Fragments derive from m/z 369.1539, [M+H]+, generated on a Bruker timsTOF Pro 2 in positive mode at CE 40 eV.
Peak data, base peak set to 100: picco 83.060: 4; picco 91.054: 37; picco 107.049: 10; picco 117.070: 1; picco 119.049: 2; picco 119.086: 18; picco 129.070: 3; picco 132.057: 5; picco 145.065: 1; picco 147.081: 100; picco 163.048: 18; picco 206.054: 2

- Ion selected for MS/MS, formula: C17H20F3N4O2+
- Peak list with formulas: 163.048 C6H6F3N2+; 147.081 C10H11O+; 119.086 C9H11+; 107.049 C7H7O+; 91.054 C7H7+
- Which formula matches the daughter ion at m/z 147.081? C10H11O+
- Any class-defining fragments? 91.054 = benzyl/tropylium
- Formula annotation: C17H19F3N4O2
- What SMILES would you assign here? Cn1cc(C(NC(=O)NC2CCCOc3ccccc32)C(F)(F)F)cn1
